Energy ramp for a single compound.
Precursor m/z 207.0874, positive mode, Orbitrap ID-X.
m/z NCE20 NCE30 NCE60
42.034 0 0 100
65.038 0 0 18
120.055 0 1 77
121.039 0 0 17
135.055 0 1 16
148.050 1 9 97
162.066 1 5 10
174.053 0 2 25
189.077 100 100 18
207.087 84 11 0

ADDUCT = [M+H]+
FORMULA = C9H10N4O2
SMILES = c1c(-c2nn(C)cc2C(=O)O)cnn1C
